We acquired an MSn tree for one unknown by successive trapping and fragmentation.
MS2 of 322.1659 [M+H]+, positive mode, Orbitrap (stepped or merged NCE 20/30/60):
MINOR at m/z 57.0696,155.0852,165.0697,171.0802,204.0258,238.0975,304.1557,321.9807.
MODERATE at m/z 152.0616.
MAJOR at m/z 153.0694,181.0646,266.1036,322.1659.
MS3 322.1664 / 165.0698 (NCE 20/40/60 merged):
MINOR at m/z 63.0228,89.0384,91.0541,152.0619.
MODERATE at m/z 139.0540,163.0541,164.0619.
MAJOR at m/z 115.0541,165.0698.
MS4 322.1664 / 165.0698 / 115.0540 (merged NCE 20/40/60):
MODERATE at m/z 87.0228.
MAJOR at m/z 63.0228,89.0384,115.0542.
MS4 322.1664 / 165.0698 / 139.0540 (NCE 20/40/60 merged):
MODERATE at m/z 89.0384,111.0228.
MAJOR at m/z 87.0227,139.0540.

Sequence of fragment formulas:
C18H20N5O+, minus C5H11N5O gives C13H9+, minus C4H2 gives C9H7+
C18H20N5O+, minus C5H11N5O gives C13H9+, minus C2H2 gives C11H7+
formula: C18H19N5O
name: N-(2-butyl-2H-tetraazol-5-yl)[1,1'-biphenyl]-4-carboxamide
smiles: CCCCn1nnc(NC(=O)c2ccc(-c3ccccc3)cc2)n1
